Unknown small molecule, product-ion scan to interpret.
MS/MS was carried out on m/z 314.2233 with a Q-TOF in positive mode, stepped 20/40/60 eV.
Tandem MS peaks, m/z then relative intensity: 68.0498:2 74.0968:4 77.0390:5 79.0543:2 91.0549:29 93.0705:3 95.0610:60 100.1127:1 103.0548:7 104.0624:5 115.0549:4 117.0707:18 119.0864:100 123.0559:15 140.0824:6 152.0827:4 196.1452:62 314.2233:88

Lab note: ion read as [M+H]+, so M = 314.2233 - 1.0073 = 313.2160 Da.
We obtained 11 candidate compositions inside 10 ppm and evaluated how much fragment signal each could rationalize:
C16H28FN3O2 -1.7 ppm, 91%
C19H27N3O +2.0 ppm, 100%
C17H32NO2P -3.3 ppm, 46%
C12H24FN9 +6.9 ppm, 91%
C16H31N3OS -8.8 ppm, 91%
The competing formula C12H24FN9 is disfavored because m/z 152.0827, explained by C19H27N3O as C7H10N3O+, is not a subformula ion of it.
The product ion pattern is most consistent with C19H27N3O (mass error +2.0 ppm, RDBE 8).
So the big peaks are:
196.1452 C10H18N3O+, loss of C9H10
123.0559 C6H7N2O+, loss of C13H21N
119.0864 C9H11+, loss of C10H17N3O
117.0707 C9H9+, loss of C10H19N3O
103.0548 C8H7+, loss of C11H21N3O
95.0610 C5H7N2+, loss of C14H21NO
91.0549 C7H7+, loss of C12H21N3O; benzyl/tropylium
Annotated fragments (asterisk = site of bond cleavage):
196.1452 *N(CC(C)C)C(=O)Cc1cnn(C)c1
123.0559 *C(=O)Cc1cnn(C)c1
119.0864 *C(C)c1ccccc1C
117.0707 *C(C)c1ccccc1C
Spectrum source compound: Cc1ccccc1C(C)N(CC(C)C)C(=O)Cc1cnn(C)c1, C19H27N3O.
